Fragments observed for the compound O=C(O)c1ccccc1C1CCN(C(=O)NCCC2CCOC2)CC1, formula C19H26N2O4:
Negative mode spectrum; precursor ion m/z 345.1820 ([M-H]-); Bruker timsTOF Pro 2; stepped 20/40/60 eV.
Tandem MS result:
Abundant (above 30% of base peak): 204.1032,345.1818
Less abundant (5-30%): 301.1922,158.0976
Low abundance (below 5%): 160.1135
CCS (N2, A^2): 198.0
